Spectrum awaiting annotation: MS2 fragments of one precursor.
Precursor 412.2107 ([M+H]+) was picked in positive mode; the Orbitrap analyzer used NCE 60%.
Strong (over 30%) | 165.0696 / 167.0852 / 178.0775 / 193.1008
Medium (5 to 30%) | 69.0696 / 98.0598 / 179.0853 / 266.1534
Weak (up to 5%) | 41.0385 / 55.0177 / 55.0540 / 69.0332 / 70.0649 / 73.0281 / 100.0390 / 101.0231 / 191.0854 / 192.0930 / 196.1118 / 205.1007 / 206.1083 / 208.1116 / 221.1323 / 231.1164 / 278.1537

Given [M+H]+, one obtains M = 412.2107 - 1.0073 = 411.2034 Da.
Accurate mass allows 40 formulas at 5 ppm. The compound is C24H29NO5 (-2.8 ppm, 11 rings plus double bonds).
Interpreting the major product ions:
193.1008 C15H13+, loss of C9H17NO5
179.0853 C14H11+, loss of C10H19NO5
178.0775 C14H10+, loss of C10H20NO5
167.0852 C13H11+, loss of C11H19NO5
165.0696 C13H9+, loss of C11H21NO5
Assign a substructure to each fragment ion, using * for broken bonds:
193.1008 *CC(*)Cc1ccc(-c2ccccc2)cc1
179.0853 *C(*)Cc1ccc(-c2ccccc2)cc1
178.0775 *C(*)Cc1ccc(-c2ccccc2)cc1
167.0852 *Cc1ccc(-c2ccccc2)cc1
Final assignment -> Sacubitril, C24H29NO5, CCOC(=O)C(C)CC(Cc1ccc(-c2ccccc2)cc1)NC(=O)CCC(=O)O
Compound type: Biphenyls and derivatives
